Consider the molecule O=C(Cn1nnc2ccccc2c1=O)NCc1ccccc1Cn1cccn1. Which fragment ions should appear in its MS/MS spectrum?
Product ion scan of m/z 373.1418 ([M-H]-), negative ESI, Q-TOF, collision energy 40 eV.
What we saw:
strong (>30%): 105.0353 132.0330 133.0406
medium (5-30%): 102.0356
weak (<5%): 77.0400 146.0361
CCS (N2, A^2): 187.1
